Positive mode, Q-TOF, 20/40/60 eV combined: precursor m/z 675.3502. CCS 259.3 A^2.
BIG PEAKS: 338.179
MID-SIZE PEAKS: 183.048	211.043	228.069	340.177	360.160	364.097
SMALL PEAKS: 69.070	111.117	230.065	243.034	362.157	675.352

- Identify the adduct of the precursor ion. [2M+H]+
- Neutral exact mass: 337.1712
- What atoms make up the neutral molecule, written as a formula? C18H27NO3S
- Assigned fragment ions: 338.179 C18H28NO3S+; 228.069 C10H14NO3S+; 211.043 C10H11O3S+; 183.048 C9H11O2S+; 111.117 C8H15+
- Canonical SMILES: CCS(=O)(=O)c1cccc(CC(=O)NC2CC(C)CC(C)C2)c1
